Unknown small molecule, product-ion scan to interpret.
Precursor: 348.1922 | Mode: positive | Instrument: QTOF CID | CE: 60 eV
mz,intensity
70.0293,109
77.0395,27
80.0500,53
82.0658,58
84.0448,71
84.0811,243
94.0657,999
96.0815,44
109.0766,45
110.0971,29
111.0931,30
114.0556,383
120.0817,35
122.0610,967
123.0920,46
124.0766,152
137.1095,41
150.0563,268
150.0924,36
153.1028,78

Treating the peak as [M+H]+ leaves a neutral of 348.1922 - 1.0073 = 347.1849 Da.
35 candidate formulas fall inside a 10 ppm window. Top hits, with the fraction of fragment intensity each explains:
C11H25N9O2S -0.8 ppm, 100%
C18H25N3O4 +1.2 ppm, 100%
C12H26N7O3P +4.2 ppm, 100%
C11H22FN9O3 +5.6 ppm, 100%
C14H21N9O2 +8.9 ppm, 100%
Coverage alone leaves C18H25N3O4 and C14H21N9O2 tied. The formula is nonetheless C18H25N3O4 (+1.2 ppm, RDBE 8).
Consistent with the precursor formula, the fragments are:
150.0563 C8H8NO2+, loss of C10H18N2O2
122.0610 C7H8NO+, loss of C11H18N2O3
114.0556 C5H8NO2+, loss of C13H18N2O2
94.0657 C6H8N+, loss of C12H18N2O4
84.0811 C5H10N+, loss of C13H16N2O4; tetrahydropyridinium (piperidine type)
Likely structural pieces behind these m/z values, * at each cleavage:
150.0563 *C(=O)c1oc(C2CC2)nc1C
122.0610 *c1oc(C2CC2)nc1C
114.0556 *C(=O)N1CCOCC1
84.0811 *C1CCCCN1*
Output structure C1CC1c1nc(C)c(C(=O)N2CCCCC2C(=O)N2CCOCC2)o1, formula C18H25N3O4.
Stereo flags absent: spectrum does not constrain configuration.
